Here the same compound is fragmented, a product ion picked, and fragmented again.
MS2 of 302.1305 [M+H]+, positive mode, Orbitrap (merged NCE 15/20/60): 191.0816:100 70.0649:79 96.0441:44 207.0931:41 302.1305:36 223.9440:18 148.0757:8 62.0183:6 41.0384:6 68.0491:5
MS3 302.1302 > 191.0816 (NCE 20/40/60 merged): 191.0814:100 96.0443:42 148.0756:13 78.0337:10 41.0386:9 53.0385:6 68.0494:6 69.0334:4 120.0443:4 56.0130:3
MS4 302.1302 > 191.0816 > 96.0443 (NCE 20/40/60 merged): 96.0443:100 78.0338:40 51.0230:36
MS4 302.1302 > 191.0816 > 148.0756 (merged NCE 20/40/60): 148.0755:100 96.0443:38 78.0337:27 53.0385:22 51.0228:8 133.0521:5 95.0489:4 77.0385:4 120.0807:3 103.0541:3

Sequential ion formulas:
C16H17FN3O2+ -(C6H6FN)-> C10H11N2O2+ -(C5H5NO)-> C5H6NO+
C16H17FN3O2+ -(C6H6FN)-> C10H11N2O2+ -(CHNO)-> C9H10NO+
{"formula": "C16H16FN3O2", "smiles": "O=C(Nc1ccc(F)cc1)N1CCC(Oc2ccccn2)C1"}
